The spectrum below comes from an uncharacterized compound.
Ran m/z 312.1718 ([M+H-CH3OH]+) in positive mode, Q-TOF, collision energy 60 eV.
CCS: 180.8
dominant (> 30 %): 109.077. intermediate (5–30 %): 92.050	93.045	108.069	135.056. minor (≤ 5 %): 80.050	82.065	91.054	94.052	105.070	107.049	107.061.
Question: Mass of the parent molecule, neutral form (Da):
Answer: 343.1896
Question: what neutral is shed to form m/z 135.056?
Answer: C11H15NO
Question: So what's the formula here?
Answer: C19H25N3O3
Question: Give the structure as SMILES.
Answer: CCCOc1ccc(CNC(=O)N(C)Cc2cccc(OC)c2)cn1
